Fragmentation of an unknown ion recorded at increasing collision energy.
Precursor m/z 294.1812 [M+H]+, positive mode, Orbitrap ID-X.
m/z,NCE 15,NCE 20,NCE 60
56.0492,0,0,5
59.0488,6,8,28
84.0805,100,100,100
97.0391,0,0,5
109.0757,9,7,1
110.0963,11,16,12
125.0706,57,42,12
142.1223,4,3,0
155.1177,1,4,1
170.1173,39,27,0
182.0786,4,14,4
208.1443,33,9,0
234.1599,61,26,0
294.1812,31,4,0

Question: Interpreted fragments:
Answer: 234.1599 C13H20N3O+; 208.1443 C11H18N3O+; 170.1173 C9H16NO2+; 125.0706 C6H9N2O+; 110.0963 C7H12N+; 84.0805 C5H10N+; 59.0488 C3H7O+
Question: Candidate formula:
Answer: C15H23N3O3
Question: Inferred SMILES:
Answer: COC(C)C(=O)N1CCCCC1c1nnc(C2CCC2)o1
